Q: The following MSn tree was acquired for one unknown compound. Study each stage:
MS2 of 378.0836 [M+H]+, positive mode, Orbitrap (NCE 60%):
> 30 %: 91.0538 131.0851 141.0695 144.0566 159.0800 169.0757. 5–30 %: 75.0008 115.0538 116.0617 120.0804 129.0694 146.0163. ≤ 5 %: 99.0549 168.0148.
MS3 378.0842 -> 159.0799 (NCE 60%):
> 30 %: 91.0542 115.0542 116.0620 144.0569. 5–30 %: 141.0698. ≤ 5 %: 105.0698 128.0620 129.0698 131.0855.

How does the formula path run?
C18H18ClFN3OS+ -(C7H7ClFN3S)-> C11H11O+
Elemental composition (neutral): C18H17ClFN3OS. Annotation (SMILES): Cc1ccc(C2CC2C(=O)NNC(=S)Nc2ccc(F)c(Cl)c2)cc1. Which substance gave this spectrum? N-(3-chloro-4-fluorophenyl)-2-{[2-(4-methylphenyl)cyclopropyl]carbonyl}hydrazinecarbothioamide.
